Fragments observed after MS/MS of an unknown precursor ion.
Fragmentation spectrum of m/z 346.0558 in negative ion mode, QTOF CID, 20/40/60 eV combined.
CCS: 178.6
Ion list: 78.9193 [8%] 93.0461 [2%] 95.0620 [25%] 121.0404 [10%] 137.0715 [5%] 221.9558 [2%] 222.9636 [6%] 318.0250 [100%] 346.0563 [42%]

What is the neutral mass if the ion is [M-H]-? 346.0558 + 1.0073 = 347.0631 Da.
Allowing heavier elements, C16H18BrN3O fits at -0.7 ppm (RDBE 9).
Fragments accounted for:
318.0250 C14H13BrN3O-, loss of ethylene (C2H4)
222.9636 C9H6BrNO-, loss of C7H11N2
121.0404 C6H5N2O-, loss of C10H12BrN
95.0620 C5H7N2-, loss of C11H10BrNO
78.9193 Br-, loss of C16H17N3O; bromide
Structure: Cc1cc(CC(=O)NC2(c3ccc(Br)cc3)CCC2)n[nH]1 (C16H18BrN3O).
